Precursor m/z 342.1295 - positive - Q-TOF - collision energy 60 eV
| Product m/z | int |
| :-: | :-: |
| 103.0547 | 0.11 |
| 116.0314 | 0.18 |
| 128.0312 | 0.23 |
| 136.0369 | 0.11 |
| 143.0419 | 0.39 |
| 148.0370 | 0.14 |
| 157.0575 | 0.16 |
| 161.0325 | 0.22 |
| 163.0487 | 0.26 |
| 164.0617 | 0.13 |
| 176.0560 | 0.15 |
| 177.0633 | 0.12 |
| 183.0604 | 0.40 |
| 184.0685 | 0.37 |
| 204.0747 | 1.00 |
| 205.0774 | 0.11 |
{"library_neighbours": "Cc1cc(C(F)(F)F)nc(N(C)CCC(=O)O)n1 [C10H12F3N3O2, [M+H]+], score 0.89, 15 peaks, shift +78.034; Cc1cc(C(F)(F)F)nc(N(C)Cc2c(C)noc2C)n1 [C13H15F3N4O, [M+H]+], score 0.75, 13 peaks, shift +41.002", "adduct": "[M+H]+", "candidate_formulas": "C13H14F3N7O (+3.0 ppm), C14H28ClNO2S2 (-8.1 ppm), C14H19F4NO4 (-8.2 ppm), C16H21FNO4P (+8.8 ppm); 63 CHNOPSFCl formulas within 10 ppm", "formula": "C13H14F3N7O", "fragments": "204.0747 C8H9F3N3+, 184.0685 C8H8F2N3+, 143.0419 C6H5F2N2+", "smiles": "Cc1cc(C(F)(F)F)nc(N(C)Cc2nnc3n2CCNC3=O)n1"}
